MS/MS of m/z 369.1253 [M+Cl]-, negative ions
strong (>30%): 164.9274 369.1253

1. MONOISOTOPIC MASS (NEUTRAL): 334.1560
2. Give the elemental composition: C17H23ClN4O
3. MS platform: Orbitrap ID-X
4. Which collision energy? 20% (normalized)
